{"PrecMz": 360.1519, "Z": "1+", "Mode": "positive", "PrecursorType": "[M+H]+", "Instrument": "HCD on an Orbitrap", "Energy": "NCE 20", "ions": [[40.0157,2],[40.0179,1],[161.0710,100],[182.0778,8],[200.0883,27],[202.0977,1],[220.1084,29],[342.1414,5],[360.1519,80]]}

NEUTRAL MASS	359.1445
PRECURSOR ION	C19H20F2N3O2+
FRAGMENTS	342.1414 C19H18F2N3O+; 220.1084 C11H14N3O2+; 200.0883 C10H12F2NO+; 182.0778 C10H10F2N+; 161.0710 C9H9N2O+
NEUTRAL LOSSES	H2O (water) to 342.1414
FORMULA	C19H19F2N3O2
RDBE	11
GROUPS	alcohol; urea; benzene ring; pyridine; pyrrolidine; aryl fluoride
SMILES	O=C(Nc1ccc2c(n1)CCC2)N1CC(O)CC1c1ccc(F)c(F)c1
